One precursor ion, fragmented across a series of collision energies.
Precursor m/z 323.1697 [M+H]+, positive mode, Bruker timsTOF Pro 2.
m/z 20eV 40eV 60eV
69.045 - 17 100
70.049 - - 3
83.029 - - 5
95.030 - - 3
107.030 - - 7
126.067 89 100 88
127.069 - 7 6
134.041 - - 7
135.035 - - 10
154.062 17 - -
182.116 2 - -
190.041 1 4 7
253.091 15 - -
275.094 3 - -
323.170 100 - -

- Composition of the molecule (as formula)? C13H21F3N4O2
- Structural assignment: c1(=O)n(CC(=O)N(CC(C)(C)C)CC(F)(F)F)nc(C)n1C
